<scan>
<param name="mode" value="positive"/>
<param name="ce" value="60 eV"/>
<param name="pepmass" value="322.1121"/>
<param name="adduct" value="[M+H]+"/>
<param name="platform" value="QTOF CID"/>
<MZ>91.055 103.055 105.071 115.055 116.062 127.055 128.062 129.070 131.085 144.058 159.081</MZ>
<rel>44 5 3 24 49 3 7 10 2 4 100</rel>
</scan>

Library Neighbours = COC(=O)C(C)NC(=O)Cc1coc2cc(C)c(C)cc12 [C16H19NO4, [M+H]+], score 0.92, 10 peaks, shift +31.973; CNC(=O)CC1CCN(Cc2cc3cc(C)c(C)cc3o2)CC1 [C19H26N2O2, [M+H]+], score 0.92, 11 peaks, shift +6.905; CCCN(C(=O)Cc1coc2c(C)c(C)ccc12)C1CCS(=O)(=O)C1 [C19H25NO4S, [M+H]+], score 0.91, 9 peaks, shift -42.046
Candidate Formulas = C14H16FN5OS (-3.5 ppm), C16H19NO4S (+4.2 ppm), C19H16ClN3 (+4.8 ppm), C9H19F3N3O4P (-5.3 ppm); 50 CHNOPSFCl formulas within 10 ppm
Formula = C16H19NO4S
Smiles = Cc1cc(C)c2c(CC(=O)NC3CCS(=O)(=O)C3)coc2c1
